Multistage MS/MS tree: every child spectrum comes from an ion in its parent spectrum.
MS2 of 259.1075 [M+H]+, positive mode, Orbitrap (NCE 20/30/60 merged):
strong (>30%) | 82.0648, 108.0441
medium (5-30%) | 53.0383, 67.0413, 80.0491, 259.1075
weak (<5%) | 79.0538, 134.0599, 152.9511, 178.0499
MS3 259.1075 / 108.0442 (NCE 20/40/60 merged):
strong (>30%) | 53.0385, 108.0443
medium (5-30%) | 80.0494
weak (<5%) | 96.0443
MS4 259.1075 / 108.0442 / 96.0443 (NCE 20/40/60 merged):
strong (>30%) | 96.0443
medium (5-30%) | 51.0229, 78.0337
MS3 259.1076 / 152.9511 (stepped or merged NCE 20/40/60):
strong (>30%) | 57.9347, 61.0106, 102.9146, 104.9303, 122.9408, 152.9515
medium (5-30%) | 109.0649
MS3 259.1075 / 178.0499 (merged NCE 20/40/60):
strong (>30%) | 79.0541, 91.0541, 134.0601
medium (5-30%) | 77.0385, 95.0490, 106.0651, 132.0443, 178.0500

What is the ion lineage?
C14H15N2O3+, minus C8H9NO2 gives C6H6NO+, minus C gives C5H6NO+
C14H15N2O3+, minus C5H7N gives C9H8NO3+
formula: C14H14N2O3
smiles: Cc1cc(NC(=O)c2cccn2C)ccc1C(=O)O
